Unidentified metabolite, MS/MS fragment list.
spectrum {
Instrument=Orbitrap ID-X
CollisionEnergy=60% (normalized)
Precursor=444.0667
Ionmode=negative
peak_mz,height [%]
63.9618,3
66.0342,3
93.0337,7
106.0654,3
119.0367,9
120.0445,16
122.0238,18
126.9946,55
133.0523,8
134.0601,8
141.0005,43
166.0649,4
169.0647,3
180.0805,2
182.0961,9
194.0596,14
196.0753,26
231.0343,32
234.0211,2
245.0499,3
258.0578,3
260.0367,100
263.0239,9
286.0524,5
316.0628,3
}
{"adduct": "[M-H]-", "fragments": "141.0005 C6H5O2S-; 134.0601 C8H8NO-; 133.0523 C8H7NO-; 120.0445 C7H6NO-; 119.0367 C7H5NO-", "formula": "C22H20ClNO5S", "rdbe": "13", "smiles": "O=S(=O)(Nc1cccc(C2OCC(COc3ccc(Cl)cc3)O2)c1)c1ccccc1"}
